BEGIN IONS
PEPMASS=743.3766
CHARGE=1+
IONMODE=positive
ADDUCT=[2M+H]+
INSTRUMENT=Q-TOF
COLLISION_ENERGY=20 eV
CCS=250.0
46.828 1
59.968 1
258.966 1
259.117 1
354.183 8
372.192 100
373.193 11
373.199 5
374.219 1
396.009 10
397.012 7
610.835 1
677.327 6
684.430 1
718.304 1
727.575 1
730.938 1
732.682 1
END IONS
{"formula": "C20H25N3O4"}
